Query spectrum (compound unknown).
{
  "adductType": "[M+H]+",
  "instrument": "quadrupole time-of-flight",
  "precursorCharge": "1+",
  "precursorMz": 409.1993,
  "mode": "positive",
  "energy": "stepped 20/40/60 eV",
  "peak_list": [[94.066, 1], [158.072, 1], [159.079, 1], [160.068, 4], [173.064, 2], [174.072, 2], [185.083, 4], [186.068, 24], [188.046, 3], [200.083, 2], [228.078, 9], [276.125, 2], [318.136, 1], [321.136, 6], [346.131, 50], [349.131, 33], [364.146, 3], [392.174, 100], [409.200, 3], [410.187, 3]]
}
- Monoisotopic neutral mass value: 408.1910
- Formula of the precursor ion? C21H25N6O3+
- Which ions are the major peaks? 392.174 C21H22N5O3+; 349.131 C19H17N4O3+; 346.131 C19H16N5O2+; 321.136 C18H17N4O2+; 228.078 C12H10N3O2+; 186.068 C10H8N3O+; 185.083 C10H9N4+
- m/z 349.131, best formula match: C19H17N4O3+
- What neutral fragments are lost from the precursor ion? H3N (ammonia) to 392.174
- Based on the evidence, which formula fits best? C21H24N6O3
- What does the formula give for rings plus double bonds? 13
- Present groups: amide; benzene ring; pyrazole; pyrimidine
- Connectivity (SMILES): CCNC(=O)c1cccc(NC(=O)CCc2c(C)nc3c(C(N)=O)cnn3c2C)c1
